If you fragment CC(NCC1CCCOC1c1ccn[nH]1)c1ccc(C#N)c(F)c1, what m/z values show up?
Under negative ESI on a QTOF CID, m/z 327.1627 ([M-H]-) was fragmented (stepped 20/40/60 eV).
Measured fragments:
327.1632 100 C18H20FN4O-
206.1300 23 C11H16N3O-
165.1028 19 C9H13N2O-
148.0567 3 C9H7FN-
120.0258 55 C7H3FN-
100.0202 14
80.0382 3 C4H4N2-
74.0049 4
